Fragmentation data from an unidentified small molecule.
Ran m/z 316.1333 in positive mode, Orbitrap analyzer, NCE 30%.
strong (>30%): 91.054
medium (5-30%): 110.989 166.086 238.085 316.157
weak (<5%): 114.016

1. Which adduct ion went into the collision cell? [M+H]+
2. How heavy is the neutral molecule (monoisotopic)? 315.1259
3. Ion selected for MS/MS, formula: C21H18NO2+
4. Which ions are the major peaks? 238.085 C15H12NO2+; 91.054 C7H7+
5. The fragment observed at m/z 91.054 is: C7H7+
6. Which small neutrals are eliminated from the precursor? C6H6 (benzene) to 238.085
7. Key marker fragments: 91.054 = benzyl/tropylium
8. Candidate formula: C21H17NO2
9. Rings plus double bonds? 14
10. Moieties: nitrile; benzene ring
11. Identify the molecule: 2,6-DIBENZYLOXYBENZONITRILE
12. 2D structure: N#Cc1c(OCc2ccccc2)cccc1OCc1ccccc1
